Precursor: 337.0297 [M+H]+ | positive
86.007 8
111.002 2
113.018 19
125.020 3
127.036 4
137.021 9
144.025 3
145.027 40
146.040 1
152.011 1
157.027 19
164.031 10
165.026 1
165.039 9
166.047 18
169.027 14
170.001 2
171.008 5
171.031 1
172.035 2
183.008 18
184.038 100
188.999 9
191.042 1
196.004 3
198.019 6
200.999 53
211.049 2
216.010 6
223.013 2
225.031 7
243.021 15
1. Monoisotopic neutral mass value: 336.0214
2. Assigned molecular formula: C12H11F3N2O2S2
3. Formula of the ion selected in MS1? C12H12F3N2O2S2+
4. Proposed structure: CCS(=O)(=O)Nc1ncc(Cc2ccc(F)c(F)c2F)s1
5. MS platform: Bruker timsTOF Pro 2
6. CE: 60 eV
7. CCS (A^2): 171.9
